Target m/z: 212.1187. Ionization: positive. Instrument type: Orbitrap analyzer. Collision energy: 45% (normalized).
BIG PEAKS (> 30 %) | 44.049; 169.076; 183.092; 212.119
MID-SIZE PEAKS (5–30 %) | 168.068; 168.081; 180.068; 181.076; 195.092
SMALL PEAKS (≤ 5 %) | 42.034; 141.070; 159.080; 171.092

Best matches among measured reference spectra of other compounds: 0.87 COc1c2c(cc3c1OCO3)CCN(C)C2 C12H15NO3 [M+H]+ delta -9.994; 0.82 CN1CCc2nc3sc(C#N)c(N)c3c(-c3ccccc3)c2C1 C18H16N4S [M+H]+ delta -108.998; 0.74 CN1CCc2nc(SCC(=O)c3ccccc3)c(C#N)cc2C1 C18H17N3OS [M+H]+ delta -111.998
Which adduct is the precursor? [M+H]+
Candidate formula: C13H13N3
Detected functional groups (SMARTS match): secondary amine; benzene ring; piperidine
Compound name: Varenicline
Can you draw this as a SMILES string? C1NCC2CC1c1cc3nccnc3cc12
